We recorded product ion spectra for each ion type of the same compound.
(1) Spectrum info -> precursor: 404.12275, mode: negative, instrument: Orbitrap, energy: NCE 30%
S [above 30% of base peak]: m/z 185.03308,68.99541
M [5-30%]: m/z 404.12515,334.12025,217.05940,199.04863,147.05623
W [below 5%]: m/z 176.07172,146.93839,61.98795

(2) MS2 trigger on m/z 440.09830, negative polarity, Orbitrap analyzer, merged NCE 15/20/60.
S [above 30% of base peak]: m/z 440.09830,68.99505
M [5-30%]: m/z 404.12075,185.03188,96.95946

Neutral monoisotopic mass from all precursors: 405.1300 from 404.12275 as [M-H]-; 405.1289 from 440.09830 as [M+Cl]-.
FORMULA: C20H18F3N3O3
FRAGMENTS: from the [M+Cl]- precursor, 404.12075 C20H17F3N3O3-
NAME: N-[(3,4-DIHYDRO-2H-1,5-BENZODIOXEPIN-7-YL)METHYL]-2-[2-(TRIFLUOROMETHYL)-1H-1,3-BENZODIAZOL-1-YL]ACETAMIDE
SMILES: O=C(Cn1c(C(F)(F)F)nc2ccccc21)NCc1ccc2c(c1)OCCCO2
